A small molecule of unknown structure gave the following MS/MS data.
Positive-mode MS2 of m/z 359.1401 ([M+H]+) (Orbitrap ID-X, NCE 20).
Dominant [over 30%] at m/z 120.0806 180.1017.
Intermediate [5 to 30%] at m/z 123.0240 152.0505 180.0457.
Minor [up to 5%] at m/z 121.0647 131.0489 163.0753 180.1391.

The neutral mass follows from [M+H]+ as 359.1401 - 1.0073 = 358.1328 Da.
49 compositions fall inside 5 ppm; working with C19H19FN2O4 (-0.2 ppm; RDBE 11).
Proposed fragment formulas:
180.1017 C10H14NO2+, loss of C9H6FNO2
180.0457 C9H7FNO2+, loss of C10H13NO2
163.0753 C10H11O2+, loss of C9H9FN2O2
152.0505 C8H7FNO+, loss of C11H13NO3
123.0240 C7H4FO+, loss of C12H16N2O3
120.0806 C8H10N+, loss of C11H10FNO4; phenylalanine immonium
Parts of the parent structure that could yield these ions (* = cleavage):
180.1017 *NC(Cc1ccccc1)C(=O)OC
180.0457 *C(=O)CNC(=O)c1ccc(F)cc1
163.0753 *C(Cc1ccccc1)C(=O)OC
152.0505 *CNC(=O)c1ccc(F)cc1
Identified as COC(=O)C(Cc1ccccc1)NC(=O)CNC(=O)c1ccc(F)cc1 (molecular formula C19H19FN2O4).
